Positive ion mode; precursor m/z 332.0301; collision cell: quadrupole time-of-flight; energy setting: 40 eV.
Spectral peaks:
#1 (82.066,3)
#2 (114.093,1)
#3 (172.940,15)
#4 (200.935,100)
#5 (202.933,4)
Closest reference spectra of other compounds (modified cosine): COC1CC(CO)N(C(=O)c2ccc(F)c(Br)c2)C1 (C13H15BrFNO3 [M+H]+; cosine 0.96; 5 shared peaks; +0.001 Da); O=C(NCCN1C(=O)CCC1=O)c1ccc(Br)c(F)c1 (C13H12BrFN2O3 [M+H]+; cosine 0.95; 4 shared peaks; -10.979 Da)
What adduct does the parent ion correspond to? [M+H]+
Write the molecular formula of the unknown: C13H15BrFNO3
Elemental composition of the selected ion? C13H16BrFNO3+
Count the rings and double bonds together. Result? 6
SMILES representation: COC1CC(CO)N(C(=O)c2ccc(F)cc2Br)C1
